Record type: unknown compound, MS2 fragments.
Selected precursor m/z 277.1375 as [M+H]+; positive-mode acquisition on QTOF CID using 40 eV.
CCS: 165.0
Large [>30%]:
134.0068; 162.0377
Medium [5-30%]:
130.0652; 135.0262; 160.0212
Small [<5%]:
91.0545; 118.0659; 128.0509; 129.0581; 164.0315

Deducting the [M+H]+ adduct from the precursor gives 277.1375 - 1.0073 = 276.1302 Da.
22 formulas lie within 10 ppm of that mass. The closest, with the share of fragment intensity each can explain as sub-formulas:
C9H19F3N2O4 +1.9 ppm, 66%
C15H20N2OS +2.1 ppm, 100%
C12H18F2N2O3 +6.1 ppm, 91%
C8H17FN8S +7.7 ppm, 82%
Result: C15H20N2OS explains the most MS/MS signal at +2.1 ppm, RDBE 7.
Assign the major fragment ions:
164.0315 C9H8OS+, loss of C6H13N2
162.0377 C9H8NS+, loss of C6H13NO
160.0212 C9H6NS+, loss of C6H15NO
135.0262 C8H7S+, loss of C7H14N2O
134.0068 C7H4NS+, loss of C8H17NO
Annotated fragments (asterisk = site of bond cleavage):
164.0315 *C(=O)C(C)Sc1cccc(*)c1
162.0377 *C(C)Sc1cccc(C#N)c1
160.0212 *C(C)Sc1cccc(C#N)c1
135.0262 *c1cccc(SC(*)C)c1
Taken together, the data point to CCC(C)(C)NC(=O)C(C)Sc1cccc(C#N)c1 (C15H20N2OS).
